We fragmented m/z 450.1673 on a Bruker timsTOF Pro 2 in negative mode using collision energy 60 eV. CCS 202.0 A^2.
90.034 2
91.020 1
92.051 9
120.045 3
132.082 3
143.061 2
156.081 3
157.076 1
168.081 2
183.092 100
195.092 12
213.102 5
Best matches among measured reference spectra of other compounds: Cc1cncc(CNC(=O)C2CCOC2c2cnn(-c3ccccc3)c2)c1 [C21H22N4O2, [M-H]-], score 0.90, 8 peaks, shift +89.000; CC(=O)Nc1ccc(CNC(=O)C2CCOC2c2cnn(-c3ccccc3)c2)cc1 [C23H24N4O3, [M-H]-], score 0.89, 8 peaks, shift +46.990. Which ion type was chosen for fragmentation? [M+HCOO]-. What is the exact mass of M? 405.1689. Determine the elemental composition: C23H23N3O4. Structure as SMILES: CC(NC(=O)C1CCOC1c1cnn(-c2ccccc2)c1)c1ccc2c(c1)OCO2.
